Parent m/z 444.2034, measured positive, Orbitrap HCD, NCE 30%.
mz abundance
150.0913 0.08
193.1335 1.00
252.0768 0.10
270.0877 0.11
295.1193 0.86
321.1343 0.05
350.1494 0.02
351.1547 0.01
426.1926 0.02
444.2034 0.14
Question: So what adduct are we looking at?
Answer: [M+H]+
Question: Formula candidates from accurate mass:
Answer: C25H25N5O3 (+0.9 ppm), C22H29ClF3N3O (+2.3 ppm), C17H29F4N5O2S (-3.8 ppm); 70 CHNOPSFCl formulas within 5 ppm
Question: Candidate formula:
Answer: C25H25N5O3
Question: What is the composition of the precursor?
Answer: C25H26N5O3+
Question: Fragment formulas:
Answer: 321.1343 C18H17N4O2+; 295.1193 C16H15N4O2+; 252.0768 C14H10N3O2+; 193.1335 C11H17N2O+; 150.0913 C9H12NO+
Question: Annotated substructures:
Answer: amide; methoxy; aniline nitrogen; benzene ring; pyridine; piperazine; pyrazole
Question: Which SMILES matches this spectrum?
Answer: COc1ccccc1N1CCN(C(=O)c2c[nH]c3c(c(C)nn3-c3ccccc3)c2=O)CC1
